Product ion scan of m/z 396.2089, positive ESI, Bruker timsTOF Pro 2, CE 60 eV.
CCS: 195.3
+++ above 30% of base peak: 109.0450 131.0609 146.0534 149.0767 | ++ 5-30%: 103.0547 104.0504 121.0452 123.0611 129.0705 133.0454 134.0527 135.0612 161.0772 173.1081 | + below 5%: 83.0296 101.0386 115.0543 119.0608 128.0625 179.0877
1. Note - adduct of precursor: [M+H]+
2. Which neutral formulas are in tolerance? C23H26FN3O2 (+1.8 ppm), C13H24F3N9O2 (+2.8 ppm), C18H24F3N7 (-7.4 ppm); 64 CHNOPSFCl formulas within 10 ppm
3. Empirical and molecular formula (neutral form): C23H26FN3O2
4. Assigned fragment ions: 149.0767 C10H10F+; 131.0609 C8H7N2+; 109.0450 C7H6F+
5. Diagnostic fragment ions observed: 109.0450 = fluorobenzyl
6. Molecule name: 4-(3-fluorophenyl)-N-{[1-(propan-2-yl)-1H-1,3-benzodiazol-2-yl]methyl}oxane-4-carboxamide
7. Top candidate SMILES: CC(C)n1c(CNC(=O)C2(c3cccc(F)c3)CCOCC2)nc2ccccc21
